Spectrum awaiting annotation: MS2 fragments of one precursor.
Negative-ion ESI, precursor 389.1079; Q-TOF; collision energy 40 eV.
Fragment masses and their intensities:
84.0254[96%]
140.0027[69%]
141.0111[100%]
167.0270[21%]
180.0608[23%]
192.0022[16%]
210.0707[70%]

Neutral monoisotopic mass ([M+HCOO]-): 389.1079 - 44.9982 = 344.1097 Da
81 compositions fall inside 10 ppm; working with C16H19ClF2N2O2 (-1.8 ppm; RDBE 7).
Given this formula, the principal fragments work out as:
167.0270 C9H8ClO-, loss of C8H12F2N2O3
141.0111 C7H6ClO-, loss of C10H14F2N2O3
84.0254 C4H3FN-, loss of C13H17ClFNO4
This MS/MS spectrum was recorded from C1(C)C(c2cccc(Cl)c2)OCCN1C(=O)NC1CC1C(F)F, which has the formula C16H19ClF2N2O2.
